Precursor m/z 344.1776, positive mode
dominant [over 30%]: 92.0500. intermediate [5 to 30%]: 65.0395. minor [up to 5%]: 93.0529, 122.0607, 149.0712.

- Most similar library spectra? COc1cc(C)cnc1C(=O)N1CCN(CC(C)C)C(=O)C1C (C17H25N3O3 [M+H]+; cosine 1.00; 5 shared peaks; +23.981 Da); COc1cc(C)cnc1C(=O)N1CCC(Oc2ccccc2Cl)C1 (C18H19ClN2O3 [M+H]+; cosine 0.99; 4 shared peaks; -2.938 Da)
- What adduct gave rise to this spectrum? [M+H]+
- Which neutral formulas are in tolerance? C19H22FN3O2 (+2.1 ppm), C15H28ClF2NO3 (-6.6 ppm), C12H19F2N9O (+6.6 ppm), C17H30NO2PS (-9.2 ppm); 46 CHNOPSFCl formulas within 10 ppm
- Give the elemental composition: C19H22FN3O2
- Predicted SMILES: COc1cc(C)cnc1C(=O)N1CCN(c2cccc(F)c2)CC1C
- Instrument: Bruker timsTOF Pro 2
- Which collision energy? 60 eV
- Collision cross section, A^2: 177.7
